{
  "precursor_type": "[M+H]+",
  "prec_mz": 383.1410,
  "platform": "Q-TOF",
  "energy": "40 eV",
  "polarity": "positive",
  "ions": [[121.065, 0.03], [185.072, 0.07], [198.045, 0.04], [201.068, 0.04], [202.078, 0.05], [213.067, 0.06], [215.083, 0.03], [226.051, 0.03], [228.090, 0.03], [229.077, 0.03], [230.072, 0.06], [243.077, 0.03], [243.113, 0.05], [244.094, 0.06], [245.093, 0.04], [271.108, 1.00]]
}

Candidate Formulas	C21H19FN2O4 (+2.2 ppm), C19H21F3N2OS (+2.8 ppm), C18H32Cl2S2 (+3.9 ppm), C16H19F5N2O3 (+5.6 ppm); 131 CHNOPSFCl formulas within 10 ppm
Formula	C21H19FN2O4
Smiles	O=c1ccc(-c2ccc3c(c2)OCCCO3)nn1CCOc1ccc(F)cc1
